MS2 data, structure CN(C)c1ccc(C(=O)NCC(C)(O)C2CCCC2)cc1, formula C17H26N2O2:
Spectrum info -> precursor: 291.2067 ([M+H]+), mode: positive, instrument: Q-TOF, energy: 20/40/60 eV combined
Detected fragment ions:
peak_mz,norm. int.,Annotation
291.207,23,C17H27N2O2+
273.197,18,C17H25N2O+
165.103,6,C9H13N2O+
148.077,100,C9H10NO+
134.061,13,C8H8NO+
120.082,6,C8H10N+
106.066,2,C7H8N+
105.058,4,C7H7N+
91.055,2,C7H7+
79.056,2,C6H7+
77.040,3,C6H5+
